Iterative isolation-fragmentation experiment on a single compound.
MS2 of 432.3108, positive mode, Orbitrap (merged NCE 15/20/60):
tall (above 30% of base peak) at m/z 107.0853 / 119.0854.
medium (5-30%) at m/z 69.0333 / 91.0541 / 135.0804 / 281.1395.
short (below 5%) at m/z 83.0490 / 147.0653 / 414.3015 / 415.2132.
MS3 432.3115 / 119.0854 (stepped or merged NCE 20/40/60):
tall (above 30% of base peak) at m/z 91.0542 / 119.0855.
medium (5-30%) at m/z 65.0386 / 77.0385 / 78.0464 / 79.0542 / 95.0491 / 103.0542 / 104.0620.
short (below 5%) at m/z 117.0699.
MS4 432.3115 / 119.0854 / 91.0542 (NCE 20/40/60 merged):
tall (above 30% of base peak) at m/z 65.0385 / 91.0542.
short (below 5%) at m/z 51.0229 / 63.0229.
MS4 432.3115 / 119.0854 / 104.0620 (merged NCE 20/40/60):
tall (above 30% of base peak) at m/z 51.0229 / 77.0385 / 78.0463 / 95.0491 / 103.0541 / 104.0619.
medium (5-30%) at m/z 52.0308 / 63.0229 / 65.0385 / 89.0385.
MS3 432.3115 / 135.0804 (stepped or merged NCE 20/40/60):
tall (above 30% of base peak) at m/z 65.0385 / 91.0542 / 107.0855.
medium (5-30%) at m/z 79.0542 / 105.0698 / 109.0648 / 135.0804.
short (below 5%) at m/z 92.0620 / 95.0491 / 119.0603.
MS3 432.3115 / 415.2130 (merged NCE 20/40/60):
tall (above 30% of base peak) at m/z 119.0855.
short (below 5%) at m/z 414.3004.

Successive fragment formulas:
C26H42NO4+, minus C17H31NO4 gives C9H11+, minus C2H4 gives C7H7+
C26H42NO4+, minus C17H31NO4 gives C9H11+, minus CH3 gives C8H8+
C26H42NO4+, minus C17H31NO3 gives C9H11O+
ADDUCT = [M+H-H2O]+
FORMULA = C26H43NO5
CLASS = Lipids and lipid-like molecules > Steroids and steroid derivatives > Bile acids, alcohols and derivatives
NP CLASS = Terpenoids > Steroids
NAME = Glycodeoxycholic acid
SMILES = CC(CCC(=O)NCC(=O)O)C1CCC2C3CCC4CC(O)CCC4(C)C3CC(O)C12C
